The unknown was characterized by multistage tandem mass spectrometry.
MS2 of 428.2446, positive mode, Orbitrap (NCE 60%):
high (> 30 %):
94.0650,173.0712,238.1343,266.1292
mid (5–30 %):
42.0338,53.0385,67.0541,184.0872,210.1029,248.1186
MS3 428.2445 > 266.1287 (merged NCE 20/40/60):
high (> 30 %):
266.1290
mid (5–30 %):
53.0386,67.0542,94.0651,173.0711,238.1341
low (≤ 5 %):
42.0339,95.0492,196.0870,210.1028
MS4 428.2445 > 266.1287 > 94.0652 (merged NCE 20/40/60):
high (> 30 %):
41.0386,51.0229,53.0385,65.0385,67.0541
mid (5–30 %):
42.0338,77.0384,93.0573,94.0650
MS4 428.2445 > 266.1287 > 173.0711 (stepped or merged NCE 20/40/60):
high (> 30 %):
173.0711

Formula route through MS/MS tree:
C26H30N5O+ -(C10H14N2)-> C16H16N3O+ -(C10H8N2O)-> C6H8N+
C26H30N5O+ -(C10H14N2)-> C16H16N3O+ -(C6H7N)-> C10H9N2O+
Adduct: [M+H]+
Formula: C26H29N5O
Smiles: O=C(C1CCCN(c2ccc(-c3ccccc3)nn2)C1)N1CCN(c2ccccc2)CC1
